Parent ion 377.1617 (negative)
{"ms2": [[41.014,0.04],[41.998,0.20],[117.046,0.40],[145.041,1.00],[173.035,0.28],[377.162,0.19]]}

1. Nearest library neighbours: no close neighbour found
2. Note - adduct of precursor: [M-H]-
3. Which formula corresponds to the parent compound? C21H22N4O3
4. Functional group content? amide, benzene ring, imidazole
5. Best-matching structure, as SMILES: O=C(Cn1c(=O)[nH]c2ccccc21)N1CCCN(C(=O)c2ccccc2)CC1
6. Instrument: Orbitrap ID-X, MSn scans merged into one pseudo-MS2
7. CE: NCE 20/30/40/60 merged
